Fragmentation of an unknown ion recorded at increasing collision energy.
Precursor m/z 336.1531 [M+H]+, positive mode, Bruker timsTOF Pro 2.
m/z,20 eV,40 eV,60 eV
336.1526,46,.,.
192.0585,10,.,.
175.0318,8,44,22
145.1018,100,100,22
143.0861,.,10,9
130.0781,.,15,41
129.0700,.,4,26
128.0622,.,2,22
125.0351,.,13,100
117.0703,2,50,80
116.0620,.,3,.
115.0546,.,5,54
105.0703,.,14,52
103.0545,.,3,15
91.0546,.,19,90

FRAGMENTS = 192.0585 C6H8F2N3O2+, 175.0318 C6H5F2N2O2+, 143.0861 C11H11+, 130.0781 C5H9FN3+, 129.0700 C10H9+, 128.0622 C5H7FN3+, 125.0351 C5H5N2O2+, 117.0703 C9H9+
FORMULA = C17H19F2N3O2
SMILES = n1c(C(=O)NCC2CCCc3ccccc32)cc(OC(F)F)n1C
